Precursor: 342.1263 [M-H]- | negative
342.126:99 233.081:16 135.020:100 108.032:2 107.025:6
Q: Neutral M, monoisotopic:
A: 343.1332
Q: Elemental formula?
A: C18H18FN3O3
Q: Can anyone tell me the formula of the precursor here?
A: C18H17FN3O3-
Q: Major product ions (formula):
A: 233.081 C11H11N3O3-, 135.020 C6H3N2O2-, 107.025 C5H3N2O-
Q: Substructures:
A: amide; lactam; benzene ring; pyridine; aryl fluoride
Q: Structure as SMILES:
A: O=C(CN1CCCC1=O)Nc1ccc(=O)n(Cc2cccc(F)c2)c1
Q: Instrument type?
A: Bruker timsTOF Pro 2
Q: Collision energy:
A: stepped 20/40/60 eV
Q: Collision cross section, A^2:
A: 188.1
